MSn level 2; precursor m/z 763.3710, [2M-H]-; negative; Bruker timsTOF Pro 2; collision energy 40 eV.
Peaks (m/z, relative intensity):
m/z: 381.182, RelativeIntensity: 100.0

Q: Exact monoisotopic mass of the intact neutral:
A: 382.1893
Q: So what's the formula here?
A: C22H26N2O4
Q: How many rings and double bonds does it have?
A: 11
